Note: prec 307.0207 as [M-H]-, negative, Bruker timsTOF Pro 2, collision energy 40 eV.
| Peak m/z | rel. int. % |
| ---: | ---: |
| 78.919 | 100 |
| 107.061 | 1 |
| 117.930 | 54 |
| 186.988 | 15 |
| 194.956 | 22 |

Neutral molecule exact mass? 308.0273. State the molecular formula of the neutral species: C12H13BrN4O. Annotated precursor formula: C12H12BrN4O-. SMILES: c1(C(C)C)n[nH]c(C(=O)Nc2ccncc2)c1Br. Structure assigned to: 4-bromo-3-(propan-2-yl)-N-(pyridin-4-yl)-1H-pyrazole-5-carboxamide.
